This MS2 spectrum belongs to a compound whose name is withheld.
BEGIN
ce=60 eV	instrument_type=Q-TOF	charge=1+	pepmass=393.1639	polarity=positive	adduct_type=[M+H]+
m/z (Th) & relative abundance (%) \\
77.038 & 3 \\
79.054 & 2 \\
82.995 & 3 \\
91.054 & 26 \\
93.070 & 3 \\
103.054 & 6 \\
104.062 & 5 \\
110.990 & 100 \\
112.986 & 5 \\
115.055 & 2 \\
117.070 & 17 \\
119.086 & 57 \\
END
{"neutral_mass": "392.1558", "precursor_ion": "C23H25N2O2S+", "fragments": "119.086 C9H11+, 110.990 C5H3OS+, 91.054 C7H7+", "diagnostic_ions": "91.054 = benzyl/tropylium; 77.038 = phenyl", "formula": "C23H24N2O2S", "rdbe": "13", "groups": "amide, benzene ring, thiophene", "smiles": "c1(CC(NC(=O)c2cccs2)C(=O)NC(C)c2cccc(C)c2)ccccc1"}
